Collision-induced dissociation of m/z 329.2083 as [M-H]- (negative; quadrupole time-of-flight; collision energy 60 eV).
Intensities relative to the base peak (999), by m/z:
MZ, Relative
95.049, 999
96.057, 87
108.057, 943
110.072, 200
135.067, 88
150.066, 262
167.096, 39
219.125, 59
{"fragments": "219.125 C11H15N4O-; 167.096 C7H11N4O-; 150.066 C7H8N3O-; 135.067 C6H7N4-; 110.072 C5H8N3-; 108.057 C5H6N3-; 96.057 C4H6N3-; 95.049 C6H7O-", "formula": "C17H26N6O", "smiles": "Cc1cc(NC(=O)CN2CCCC2c2c(C)nn(C)c2C)n(C)n1"}
